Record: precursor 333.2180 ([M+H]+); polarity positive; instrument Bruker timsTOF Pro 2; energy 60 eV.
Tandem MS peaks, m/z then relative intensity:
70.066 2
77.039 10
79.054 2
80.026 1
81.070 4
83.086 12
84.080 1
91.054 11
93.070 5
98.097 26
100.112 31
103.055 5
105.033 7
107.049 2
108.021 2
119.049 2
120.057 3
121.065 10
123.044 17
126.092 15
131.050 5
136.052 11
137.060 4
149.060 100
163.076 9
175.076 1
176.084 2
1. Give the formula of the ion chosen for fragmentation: C19H29N2O3+
2. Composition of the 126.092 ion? C7H12NO+
3. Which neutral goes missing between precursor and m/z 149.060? C10H20N2O
4. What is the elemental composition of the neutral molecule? C19H28N2O3
5. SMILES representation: CC1CCCCN1C(=O)NCC(C)(C)c1ccc2c(c1)OCCO2
6. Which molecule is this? N-[2-(2,3-dihydro-1,4-benzodioxin-6-yl)-2-methylpropyl]-2-methylpiperidine-1-carboxamide
